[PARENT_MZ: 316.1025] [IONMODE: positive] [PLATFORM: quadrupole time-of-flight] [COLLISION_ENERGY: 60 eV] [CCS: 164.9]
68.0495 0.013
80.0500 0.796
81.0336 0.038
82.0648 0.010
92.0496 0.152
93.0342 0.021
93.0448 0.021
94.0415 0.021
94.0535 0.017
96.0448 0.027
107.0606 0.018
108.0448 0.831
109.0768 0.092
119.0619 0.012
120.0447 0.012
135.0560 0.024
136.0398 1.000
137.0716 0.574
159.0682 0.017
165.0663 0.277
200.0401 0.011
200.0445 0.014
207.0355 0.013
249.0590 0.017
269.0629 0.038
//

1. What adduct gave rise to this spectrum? [M+H]+
2. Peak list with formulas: 165.0663 C8H9N2O2+, 136.0398 C7H6NO2+, 108.0448 C6H6NO+
3. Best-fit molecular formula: C12H12F3N5O2
4. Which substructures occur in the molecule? amide; pyrazole; trifluoromethyl
5. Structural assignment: Cc1nn(C)c(=O)c(C(=O)Nc2cc(C(F)(F)F)n[nH]2)c1C
